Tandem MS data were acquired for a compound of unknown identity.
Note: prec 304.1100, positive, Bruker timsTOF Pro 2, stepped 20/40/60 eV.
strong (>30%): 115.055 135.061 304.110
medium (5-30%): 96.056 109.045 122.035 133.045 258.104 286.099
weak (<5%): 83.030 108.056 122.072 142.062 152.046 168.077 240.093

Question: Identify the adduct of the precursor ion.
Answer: [M+H]+
Question: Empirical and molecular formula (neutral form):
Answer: C15H14FN3O3
Question: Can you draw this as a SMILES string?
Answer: O=C(O)Cn1ccc(NC(=O)C2(c3ccccc3F)CC2)n1
Question: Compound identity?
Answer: 2-{3-[1-(2-fluorophenyl)cyclopropaneamido]-1H-pyrazol-1-yl}acetic acid
